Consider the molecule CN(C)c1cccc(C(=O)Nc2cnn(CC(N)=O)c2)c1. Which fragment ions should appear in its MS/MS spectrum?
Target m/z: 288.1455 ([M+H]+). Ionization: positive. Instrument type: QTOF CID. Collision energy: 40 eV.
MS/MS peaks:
**> 30 %** 120.081 [C8H10N+], 134.061 [C8H8NO+], 148.076 [C9H10NO+], 243.125 [C13H15N4O+]
**5–30 %** 77.039 [C6H5+], 79.054 [C6H7+], 91.054 [C7H7+], 105.057 [C7H7N+], 106.065 [C7H8N+], 107.072 [C7H9N+], 118.065 [C8H8N+], 119.073 [C8H9N+], 122.097 [C8H12N+], 146.061 [C9H8NO+], 200.083 [C11H10N3O+]
**≤ 5 %** 215.105
CCS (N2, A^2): 163.5
